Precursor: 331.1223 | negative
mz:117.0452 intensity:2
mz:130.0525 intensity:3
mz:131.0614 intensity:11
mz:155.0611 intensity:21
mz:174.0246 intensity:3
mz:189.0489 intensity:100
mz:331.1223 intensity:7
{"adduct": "[M-H]-", "formula": "C16H20N4O2S", "fragments": "189.0489 C10H9N2S-", "groups": "amide, urea, pyridine, thiophene", "smiles": "Cc1ccc(-c2ncccc2NC(=O)NC(C)C(=O)N(C)C)s1", "name": "(2S)-N,N-dimethyl-2-({[2-(5-methylthiophen-2-yl)pyridin-3-yl]carbamoyl}amino)propanamide", "instrument": "Bruker timsTOF Pro 2", "collision_energy": "stepped 20/40/60 eV", "ccs": "191.2"}
